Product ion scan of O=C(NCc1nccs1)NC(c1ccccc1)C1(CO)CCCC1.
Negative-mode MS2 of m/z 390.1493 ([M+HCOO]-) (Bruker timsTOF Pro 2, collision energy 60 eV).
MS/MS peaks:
| m/z | rel. int. |
|---|---|
| 83.992 | 31 |
| 95.051 | 13 |
| 97.066 | 100 |
| 113.017 | 2 |
| 157.102 | 7 |
| 182.098 | 3 |
CCS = 194.7
